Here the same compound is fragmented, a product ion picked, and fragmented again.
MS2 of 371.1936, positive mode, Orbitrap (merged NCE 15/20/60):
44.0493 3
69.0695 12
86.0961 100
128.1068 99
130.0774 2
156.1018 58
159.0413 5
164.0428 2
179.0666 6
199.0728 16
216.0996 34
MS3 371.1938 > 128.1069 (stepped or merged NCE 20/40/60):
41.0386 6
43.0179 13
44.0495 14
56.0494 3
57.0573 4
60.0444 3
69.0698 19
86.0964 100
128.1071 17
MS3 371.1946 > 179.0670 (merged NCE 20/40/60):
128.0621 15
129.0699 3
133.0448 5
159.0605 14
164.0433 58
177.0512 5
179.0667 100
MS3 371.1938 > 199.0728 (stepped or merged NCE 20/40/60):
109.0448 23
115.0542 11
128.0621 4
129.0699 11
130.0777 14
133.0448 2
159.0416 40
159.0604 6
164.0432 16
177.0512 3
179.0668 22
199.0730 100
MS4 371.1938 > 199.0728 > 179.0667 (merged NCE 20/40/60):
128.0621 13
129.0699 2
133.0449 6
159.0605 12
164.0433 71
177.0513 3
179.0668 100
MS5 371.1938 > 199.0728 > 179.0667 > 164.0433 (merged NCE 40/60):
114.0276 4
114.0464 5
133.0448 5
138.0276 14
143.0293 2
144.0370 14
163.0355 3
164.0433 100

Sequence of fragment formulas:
C19H26F3N2O2+ -(C12H12F3NO)-> C7H14NO+
C19H26F3N2O2+ -(C8H17FN2O2)-> C11H9F2+
C19H26F3N2O2+ -(C8H16N2O2)-> C11H10F3+ -(FH)-> C11H9F2+ -(CH3)-> C10H6F2+
1. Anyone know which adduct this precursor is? [M+H]+
2. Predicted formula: C19H25F3N2O2
3. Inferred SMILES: c1cc(C(F)(F)F)ccc1C1CC(NC(=O)C(NC(C)=O)C(C)CC)C1
